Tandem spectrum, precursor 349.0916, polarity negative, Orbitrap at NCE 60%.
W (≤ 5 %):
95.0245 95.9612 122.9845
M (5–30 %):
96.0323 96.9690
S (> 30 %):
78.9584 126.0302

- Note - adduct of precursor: [M-H]-
- Elemental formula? C11H19N4O7P
- What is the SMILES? Cc1ncc([N+](=O)[O-])n1CC(CN1CCOCC1)OP(=O)(O)O
- So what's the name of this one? Dextrorotation nimorazole phosphate ester
